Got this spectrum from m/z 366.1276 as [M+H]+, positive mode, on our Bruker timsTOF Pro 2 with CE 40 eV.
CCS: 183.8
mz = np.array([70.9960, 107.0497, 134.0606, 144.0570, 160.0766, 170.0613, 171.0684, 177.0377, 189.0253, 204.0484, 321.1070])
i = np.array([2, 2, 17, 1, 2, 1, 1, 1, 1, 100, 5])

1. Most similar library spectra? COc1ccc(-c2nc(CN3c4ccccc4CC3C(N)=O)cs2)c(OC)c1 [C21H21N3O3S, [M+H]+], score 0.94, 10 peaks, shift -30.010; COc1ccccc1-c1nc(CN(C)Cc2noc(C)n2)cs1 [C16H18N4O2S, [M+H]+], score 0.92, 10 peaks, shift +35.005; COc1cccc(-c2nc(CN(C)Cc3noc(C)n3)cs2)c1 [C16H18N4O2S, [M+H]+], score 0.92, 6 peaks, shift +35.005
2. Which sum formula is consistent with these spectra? C20H19N3O2S
3. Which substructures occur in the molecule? amide; methoxy; aniline nitrogen; benzene ring; thiazole
4. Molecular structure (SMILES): COc1ccccc1-c1nc(CN2c3ccccc3CC2C(N)=O)cs1
